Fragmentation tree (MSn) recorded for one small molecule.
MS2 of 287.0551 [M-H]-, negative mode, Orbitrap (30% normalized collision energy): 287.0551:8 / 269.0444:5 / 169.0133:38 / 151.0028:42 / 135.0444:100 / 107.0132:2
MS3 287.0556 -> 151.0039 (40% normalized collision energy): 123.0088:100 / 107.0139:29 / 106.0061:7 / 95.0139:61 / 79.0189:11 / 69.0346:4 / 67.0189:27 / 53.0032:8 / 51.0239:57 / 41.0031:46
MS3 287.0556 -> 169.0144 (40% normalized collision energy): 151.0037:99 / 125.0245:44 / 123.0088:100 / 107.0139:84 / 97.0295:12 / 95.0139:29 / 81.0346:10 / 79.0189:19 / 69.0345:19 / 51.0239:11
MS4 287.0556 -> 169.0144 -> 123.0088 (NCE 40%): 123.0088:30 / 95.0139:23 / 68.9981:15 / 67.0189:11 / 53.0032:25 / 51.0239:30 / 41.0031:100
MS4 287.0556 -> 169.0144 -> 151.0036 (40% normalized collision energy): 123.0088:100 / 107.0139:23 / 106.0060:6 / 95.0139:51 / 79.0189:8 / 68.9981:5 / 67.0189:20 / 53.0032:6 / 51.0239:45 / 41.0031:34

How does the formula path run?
C15H11O6- -(C8H8O2)-> C7H3O4-
FORMULA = C15H12O6
CLASS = Phenylpropanoids and polyketides > Flavonoids
SMILES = O=C1CC(c2ccc(O)c(O)c2)Oc2c1ccc(O)c2O
NAME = Isookanin
MAIN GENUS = Acacia
